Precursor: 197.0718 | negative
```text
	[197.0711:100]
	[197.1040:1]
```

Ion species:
[M-H]-
Candidate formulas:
C12H10N2O (-1.2 ppm), C4H12ClFN6 (-2.6 ppm)
Elemental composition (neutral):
C12H10N2O
Instrument:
Orbitrap ID-X
Which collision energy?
NCE 20
